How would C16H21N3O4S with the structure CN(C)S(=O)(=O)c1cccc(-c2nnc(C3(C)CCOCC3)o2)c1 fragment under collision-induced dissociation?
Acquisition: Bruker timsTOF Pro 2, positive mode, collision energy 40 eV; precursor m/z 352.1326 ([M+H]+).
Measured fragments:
212.038:704; 226.065:381 C9H12N3O2S+;
226.110:577; 244.122:744 C14H16N2O2+;
254.060:995 C10H12N3O3S+; 308.107:417 C14H18N3O3S+;
334.123:466 C16H20N3O3S+; 352.134:1000 C16H22N3O4S+
CCS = 187.9
